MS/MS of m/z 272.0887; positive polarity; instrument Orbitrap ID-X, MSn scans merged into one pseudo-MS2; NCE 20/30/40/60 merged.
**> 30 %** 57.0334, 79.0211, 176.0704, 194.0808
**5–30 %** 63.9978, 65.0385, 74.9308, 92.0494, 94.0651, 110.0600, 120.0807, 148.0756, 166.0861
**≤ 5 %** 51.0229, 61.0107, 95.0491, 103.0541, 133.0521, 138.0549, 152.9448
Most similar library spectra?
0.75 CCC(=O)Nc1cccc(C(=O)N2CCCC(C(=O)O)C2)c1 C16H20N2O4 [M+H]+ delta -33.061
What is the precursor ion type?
[M+Na]+
What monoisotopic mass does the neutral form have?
249.1001
Candidate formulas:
C7H16N5O3P (+1.6 ppm), C11H17F2NOS (-1.7 ppm), C13H15NO4 (-2.5 ppm), C8H15F4NO3 (+2.7 ppm), C14H16FNS (+2.9 ppm); 6 CHNOPSFCl formulas within 5 ppm
What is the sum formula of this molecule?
C13H15NO4
Product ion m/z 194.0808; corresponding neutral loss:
C3H3NaO
Any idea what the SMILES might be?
COc1ccc(C)cc1N1CC(C(=O)O)CC1=O
